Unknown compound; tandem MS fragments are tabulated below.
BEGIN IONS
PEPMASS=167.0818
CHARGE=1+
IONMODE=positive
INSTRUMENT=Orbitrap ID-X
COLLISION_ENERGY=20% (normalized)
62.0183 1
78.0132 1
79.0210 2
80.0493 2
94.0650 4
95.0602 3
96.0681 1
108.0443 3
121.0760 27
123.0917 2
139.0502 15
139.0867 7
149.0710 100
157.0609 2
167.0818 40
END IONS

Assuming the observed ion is [M+H]+, M is 167.0818 - 1.0073 = 166.0745 Da.
There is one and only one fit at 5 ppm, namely C8H10N2O2 (error +1.8 ppm, RDBE 5).
Which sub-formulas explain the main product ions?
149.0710 C8H9N2O+, loss of water (H2O)
139.0867 C7H11N2O+, loss of carbon monoxide (CO)
139.0502 C6H7N2O2+, loss of ethylene (C2H4)
121.0760 C7H9N2+, loss of formic acid (or H2O + CO) (CH2O2)
The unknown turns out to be 3-cyclopropyl-1-methyl-1H-pyrazole-4-carboxylic acid; its formula is C8H10N2O2 and its SMILES is Cn1cc(C(=O)O)c(C2CC2)n1.
